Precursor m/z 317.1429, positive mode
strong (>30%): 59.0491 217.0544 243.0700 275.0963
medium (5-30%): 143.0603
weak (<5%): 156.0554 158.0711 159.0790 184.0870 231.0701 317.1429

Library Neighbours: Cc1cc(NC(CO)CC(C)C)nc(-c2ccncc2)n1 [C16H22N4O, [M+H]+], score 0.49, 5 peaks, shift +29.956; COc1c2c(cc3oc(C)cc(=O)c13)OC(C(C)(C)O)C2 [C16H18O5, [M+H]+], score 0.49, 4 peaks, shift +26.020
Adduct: [M+H]+
Candidate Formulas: C16H20N4OS (-0.5 ppm), C8H24N6O3S2 (+1.6 ppm), C13H18F2N4O3 (+2.9 ppm); 23 CHNOPSFCl formulas within 5 ppm
Formula: C16H20N4OS
Fragments: 275.0963 C13H15N4OS+; 217.0544 C10H9N4S+; 59.0491 C3H7O+
Smiles: COCCn1c(SC(C)C)nnc1-c1c[nH]c2ccccc12
Instrument: Orbitrap ID-X
Collision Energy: 45% (normalized)
